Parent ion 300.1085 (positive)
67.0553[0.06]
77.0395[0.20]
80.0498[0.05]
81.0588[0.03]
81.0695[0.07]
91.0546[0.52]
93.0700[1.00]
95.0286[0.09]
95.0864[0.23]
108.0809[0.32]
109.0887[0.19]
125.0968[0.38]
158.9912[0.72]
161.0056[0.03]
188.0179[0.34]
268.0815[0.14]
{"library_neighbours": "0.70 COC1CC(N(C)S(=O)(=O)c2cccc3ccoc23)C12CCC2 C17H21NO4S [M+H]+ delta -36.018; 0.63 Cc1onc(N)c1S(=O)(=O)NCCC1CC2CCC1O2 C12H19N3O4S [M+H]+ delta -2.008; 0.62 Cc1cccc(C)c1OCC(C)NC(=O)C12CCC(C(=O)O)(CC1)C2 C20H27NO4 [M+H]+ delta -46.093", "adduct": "[M+H]+", "neutral_mass": "299.0991", "formula": "C14H18FNO3S", "fragments": "188.0179 C7H7FNO2S+, 158.9912 C6H4FO2S+, 125.0968 C8H13O+, 93.0700 C7H9+, 91.0546 C7H7+", "smiles": "COC1CC(NS(=O)(=O)c2ccccc2F)C12CCC2", "instrument": "Bruker timsTOF Pro 2", "collision_energy": "20 eV", "ccs": "160.7"}
